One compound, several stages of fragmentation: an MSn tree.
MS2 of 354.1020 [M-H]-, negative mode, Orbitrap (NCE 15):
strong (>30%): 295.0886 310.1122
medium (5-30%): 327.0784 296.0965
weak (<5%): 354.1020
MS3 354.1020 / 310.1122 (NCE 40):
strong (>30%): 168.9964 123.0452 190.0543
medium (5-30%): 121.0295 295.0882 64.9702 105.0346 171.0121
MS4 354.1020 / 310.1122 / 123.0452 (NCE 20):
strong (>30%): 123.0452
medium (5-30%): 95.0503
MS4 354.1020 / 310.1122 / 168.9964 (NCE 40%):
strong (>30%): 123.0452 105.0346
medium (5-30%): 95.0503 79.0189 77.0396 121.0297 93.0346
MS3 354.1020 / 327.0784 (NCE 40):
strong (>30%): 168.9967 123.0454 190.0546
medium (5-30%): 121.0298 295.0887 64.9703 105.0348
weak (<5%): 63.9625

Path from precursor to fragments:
C16H20NO6S-, minus CO2 gives C15H20NO4S-, minus C8H13NO2S gives C7H7O2-
C16H20NO6S-, minus CO2 gives C15H20NO4S-, minus C8H15NO gives C7H5O3S-
C16H20NO6S-, minus C2H3 gives C14H17NO6S-
Q: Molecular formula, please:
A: C16H21NO6S
Q: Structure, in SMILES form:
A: O1CCC12CCN(S(=O)(=O)c1cc(CC(=O)O)ccc1OC)CC2
